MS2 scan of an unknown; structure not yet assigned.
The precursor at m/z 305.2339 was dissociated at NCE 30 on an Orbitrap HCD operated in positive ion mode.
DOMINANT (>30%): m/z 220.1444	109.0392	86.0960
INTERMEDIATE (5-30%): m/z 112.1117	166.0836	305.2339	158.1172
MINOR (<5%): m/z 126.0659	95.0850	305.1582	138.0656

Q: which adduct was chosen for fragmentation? [M+H]+
State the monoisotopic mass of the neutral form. 304.2263
Which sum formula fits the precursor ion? C17H29N4O+
Which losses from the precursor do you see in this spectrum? C5H11N (piperidine) to 220.1444
MolecularFormula: C17H28N4O
Structural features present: amide, tertiary amine, piperidine, pyrazole
What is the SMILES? Cc1[nH]ncc1C(=O)NCC1(N2CCCCC2)CCCCC1
